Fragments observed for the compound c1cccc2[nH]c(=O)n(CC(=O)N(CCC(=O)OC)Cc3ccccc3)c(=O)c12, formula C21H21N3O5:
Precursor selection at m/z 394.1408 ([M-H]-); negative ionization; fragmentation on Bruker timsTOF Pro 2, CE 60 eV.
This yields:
strong (>30%): 199.0387 [C12H7O3-] 175.0512 [C9H7N2O2-] 161.0354 [C8H5N2O2-] 157.0402 [C9H5N2O-] 155.0489 [C11H7O-]
medium (5-30%): 189.0662 144.0323 92.0503
